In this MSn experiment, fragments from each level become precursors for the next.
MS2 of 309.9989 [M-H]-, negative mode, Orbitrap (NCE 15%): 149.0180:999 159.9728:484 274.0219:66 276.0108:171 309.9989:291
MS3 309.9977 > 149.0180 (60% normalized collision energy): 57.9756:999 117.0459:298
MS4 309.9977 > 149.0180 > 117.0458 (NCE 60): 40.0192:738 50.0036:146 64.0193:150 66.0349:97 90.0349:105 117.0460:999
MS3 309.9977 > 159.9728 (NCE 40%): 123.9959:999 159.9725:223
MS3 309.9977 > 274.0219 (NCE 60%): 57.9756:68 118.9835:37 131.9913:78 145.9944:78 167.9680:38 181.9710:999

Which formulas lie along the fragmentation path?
C13H10Cl2N3S- -(C6H5Cl2N)-> C7H5N2S- -(S)-> C7H5N2-
C13H10Cl2N3S- -(C7H6N2S)-> C6H4Cl2N-
C13H10Cl2N3S- -(ClH)-> C13H9ClN3S-
Q: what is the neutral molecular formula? C13H11Cl2N3S
Which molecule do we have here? 1-(2,4-dichlorophenyl)-3-(pyridin-4-ylmethyl)thiourea
Proposed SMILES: S=C(NCc1ccncc1)Nc1ccc(Cl)cc1Cl
